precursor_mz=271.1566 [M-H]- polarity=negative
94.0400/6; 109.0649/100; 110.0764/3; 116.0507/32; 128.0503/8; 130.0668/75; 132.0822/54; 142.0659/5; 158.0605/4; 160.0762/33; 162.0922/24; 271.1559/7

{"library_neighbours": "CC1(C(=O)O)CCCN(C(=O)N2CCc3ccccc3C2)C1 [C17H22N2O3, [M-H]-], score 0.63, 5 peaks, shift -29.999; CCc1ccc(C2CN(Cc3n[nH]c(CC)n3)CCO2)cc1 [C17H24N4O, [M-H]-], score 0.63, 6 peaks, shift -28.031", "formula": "C15H20N4O", "fragments": "160.0762 C10H10NO-, 132.0822 C9H10N-, 130.0668 C9H8N-", "smiles": "CCc1nc(CN2CC(CO)Cc3ccccc32)n[nH]1", "instrument": "Bruker timsTOF Pro 2", "collision_energy": "40 eV", "ccs": "165.7"}
